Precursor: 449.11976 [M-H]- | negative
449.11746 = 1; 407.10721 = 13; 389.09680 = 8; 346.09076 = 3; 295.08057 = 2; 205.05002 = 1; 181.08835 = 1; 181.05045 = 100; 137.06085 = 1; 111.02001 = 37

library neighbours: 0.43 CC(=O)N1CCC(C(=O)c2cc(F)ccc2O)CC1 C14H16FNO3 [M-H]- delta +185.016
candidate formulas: C20H22N2O10 (-0.9 ppm), C14H21ClF2N10OS (-1.5 ppm), C15H22F4N2O9 (+2.0 ppm), C32H18O3 (+3.2 ppm); 149 CHNOPSFCl formulas within 5 ppm
formula: C20H22N2O10
precursor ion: C20H21N2O10-
class: Pyrimidine nucleosides
np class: Carbohydrates; Nucleosides; Pyrimidine nucleos(t)ides
smiles: COc1cc(O)cc(C)c1C(=O)OC1C(CO)OC(n2ccc(=O)[nH]c2=O)C1OC(C)=O
name: kipukasin B
reported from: Aspergillus versicolor
instrument: Orbitrap ID-X
collision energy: NCE 20
